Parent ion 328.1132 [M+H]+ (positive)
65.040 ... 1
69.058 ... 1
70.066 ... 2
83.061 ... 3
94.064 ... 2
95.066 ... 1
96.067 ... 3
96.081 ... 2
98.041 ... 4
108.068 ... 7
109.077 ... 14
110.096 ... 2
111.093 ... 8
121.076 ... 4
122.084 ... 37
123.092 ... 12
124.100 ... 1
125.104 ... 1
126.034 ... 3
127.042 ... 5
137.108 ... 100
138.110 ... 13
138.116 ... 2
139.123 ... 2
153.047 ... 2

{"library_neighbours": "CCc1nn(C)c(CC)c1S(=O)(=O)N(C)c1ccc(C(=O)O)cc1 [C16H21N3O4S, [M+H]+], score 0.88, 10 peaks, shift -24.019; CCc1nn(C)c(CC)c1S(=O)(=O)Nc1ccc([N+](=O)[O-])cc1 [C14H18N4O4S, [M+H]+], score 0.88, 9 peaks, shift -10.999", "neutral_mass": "327.1053", "candidate_formulas": "C15H22NO3PS (+0.4 ppm), C14H18FN3O3S (+1.9 ppm), C13H20ClF2NO4 (+3.2 ppm); 57 CHNOPSFCl formulas within 10 ppm", "formula": "C14H18FN3O3S", "smiles": "CCc1nn(C)c(CC)c1S(=O)(=O)Nc1cc(F)ccc1O", "instrument": "Bruker timsTOF Pro 2", "collision_energy": "60 eV", "ccs": "170.4"}
